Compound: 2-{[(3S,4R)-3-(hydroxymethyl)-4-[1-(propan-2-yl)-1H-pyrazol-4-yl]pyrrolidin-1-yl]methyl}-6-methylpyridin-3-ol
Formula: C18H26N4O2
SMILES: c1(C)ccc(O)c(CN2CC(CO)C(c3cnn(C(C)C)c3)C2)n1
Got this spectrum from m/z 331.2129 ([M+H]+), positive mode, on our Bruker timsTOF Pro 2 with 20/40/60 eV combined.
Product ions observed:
mz,intensity
94.0657,30
121.0765,10
122.0607,90
139.0872,12
168.1136,8
181.1341,22
210.1608,74
331.2139,100
Ion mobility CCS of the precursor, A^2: 187.4
